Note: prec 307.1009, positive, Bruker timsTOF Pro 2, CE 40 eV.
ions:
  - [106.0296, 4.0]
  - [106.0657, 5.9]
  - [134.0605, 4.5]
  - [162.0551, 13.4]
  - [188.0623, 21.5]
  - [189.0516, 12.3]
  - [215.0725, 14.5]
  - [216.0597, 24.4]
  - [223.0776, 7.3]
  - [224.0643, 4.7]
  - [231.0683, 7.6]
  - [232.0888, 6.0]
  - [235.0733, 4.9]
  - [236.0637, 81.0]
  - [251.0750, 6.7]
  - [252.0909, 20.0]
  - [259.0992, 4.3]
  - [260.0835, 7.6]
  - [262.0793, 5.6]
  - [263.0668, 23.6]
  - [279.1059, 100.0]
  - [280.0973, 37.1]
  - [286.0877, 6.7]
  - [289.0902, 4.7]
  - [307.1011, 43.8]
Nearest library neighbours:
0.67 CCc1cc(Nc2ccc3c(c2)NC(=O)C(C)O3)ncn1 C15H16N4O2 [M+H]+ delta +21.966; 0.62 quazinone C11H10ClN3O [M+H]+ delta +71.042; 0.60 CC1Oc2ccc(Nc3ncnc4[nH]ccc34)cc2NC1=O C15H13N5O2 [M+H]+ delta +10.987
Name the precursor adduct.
[M+H]+
Neutral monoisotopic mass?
306.0928
Which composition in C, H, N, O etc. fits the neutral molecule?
C14H12F2N4O2
Determine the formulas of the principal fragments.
279.1059 C13H13F2N4O+; 236.0637 C11H8F2N3O+; 215.0725 C11H8FN4+; 188.0623 C10H7FN3+; 162.0551 C9H8NO2+
Observed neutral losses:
CO (carbon monoxide) to 279.1059
Candidate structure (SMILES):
CC1Oc2ccc(Nc3cc(C(F)F)ncn3)cc2NC1=O
